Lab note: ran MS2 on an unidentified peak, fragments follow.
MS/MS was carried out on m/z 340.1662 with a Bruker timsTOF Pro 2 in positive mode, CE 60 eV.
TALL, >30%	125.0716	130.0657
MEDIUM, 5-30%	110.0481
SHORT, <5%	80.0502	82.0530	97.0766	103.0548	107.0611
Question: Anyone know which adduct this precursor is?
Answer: [M+H]+
Question: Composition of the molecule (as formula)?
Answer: C19H21N3O3
Question: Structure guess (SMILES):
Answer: CC(=O)N1CC(CCC(=O)Nc2cccn(C)c2=O)c2ccccc21
